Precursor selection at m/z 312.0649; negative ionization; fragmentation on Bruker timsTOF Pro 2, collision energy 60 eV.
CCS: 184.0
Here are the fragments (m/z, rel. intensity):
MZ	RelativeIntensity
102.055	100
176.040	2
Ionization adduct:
[M-H]-
What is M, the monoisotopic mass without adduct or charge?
313.0717
What's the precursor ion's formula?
C14H15ClNO5-
What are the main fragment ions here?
102.055 C4H8NO2-
Peak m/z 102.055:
C4H8NO2-
Determine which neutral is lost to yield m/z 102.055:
C10H7ClO3
Empirical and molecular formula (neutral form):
C14H16ClNO5
RDBE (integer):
7
List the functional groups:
carboxylic acid; amide; benzene ring; aryl chloride
Deduced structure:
c1c(CC(=O)N(CC)CC(=O)O)cc2c(c1Cl)OCCO2
